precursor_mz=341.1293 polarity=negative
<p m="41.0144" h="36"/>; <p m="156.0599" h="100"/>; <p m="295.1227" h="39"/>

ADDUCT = [M+HCOO]-
NEUTRAL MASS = 296.1307
FORMULA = C13H20N4O2S
PRECURSOR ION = C14H21N4O4S-
FRAGMENTS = 295.1227 C13H19N4O2S-; 156.0599 C6H10N3S-; 41.0144 CHN2-
NAME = 3-(3-tert-butyl-1,2,4-thiadiazol-5-yl)-1-[(1S,4R)-4-(hydroxymethyl)cyclopent-2-en-1-yl]urea
SMILES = CC(C)(C)c1nsc(NC(=O)NC2C=CC(CO)C2)n1
INSTRUMENT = Orbitrap ID-X, MSn scans merged into one pseudo-MS2
COLLISION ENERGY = NCE 15/20/40/60 merged
